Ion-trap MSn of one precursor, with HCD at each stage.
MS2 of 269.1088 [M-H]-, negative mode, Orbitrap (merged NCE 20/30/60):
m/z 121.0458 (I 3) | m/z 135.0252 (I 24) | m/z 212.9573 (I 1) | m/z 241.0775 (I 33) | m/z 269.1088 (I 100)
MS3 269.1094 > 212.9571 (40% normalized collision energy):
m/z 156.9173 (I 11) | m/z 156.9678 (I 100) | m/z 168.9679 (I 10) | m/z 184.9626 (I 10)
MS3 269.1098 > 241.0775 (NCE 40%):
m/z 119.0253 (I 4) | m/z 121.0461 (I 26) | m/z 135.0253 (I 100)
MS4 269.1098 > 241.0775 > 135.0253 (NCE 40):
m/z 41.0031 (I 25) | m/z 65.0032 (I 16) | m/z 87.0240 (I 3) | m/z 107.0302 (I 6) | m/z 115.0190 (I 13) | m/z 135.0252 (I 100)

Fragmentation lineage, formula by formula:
C16H14FN2O- -(C2H4)-> C14H10FN2O- -(C6H6N2)-> C8H4FO-
FORMULA	C16H15FN2O
SMILES	O=C(Nc1ccncc1)C1(c2ccc(F)cc2)CCC1
